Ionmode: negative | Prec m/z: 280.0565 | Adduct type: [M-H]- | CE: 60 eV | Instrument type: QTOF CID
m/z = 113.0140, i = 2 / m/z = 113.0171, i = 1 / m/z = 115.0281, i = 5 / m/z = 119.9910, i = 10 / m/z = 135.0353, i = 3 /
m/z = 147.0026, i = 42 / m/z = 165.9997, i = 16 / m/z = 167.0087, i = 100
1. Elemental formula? C12H12FN3O2S
2. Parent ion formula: C12H11FN3O2S-
3. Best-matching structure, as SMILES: CC(=O)NCCC(=O)Nc1nc2ccc(F)cc2s1
